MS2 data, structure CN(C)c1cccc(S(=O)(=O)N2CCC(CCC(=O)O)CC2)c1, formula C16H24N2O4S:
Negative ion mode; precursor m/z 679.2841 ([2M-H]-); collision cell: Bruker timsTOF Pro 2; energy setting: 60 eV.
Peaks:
m/z 339.138 (100) C16H23N2O4S-; m/z 295.148 (26) C15H23N2O2S-; m/z 199.054 (69) C8H11N2O2S-; m/z 184.045 (5) C8H10NO2S-
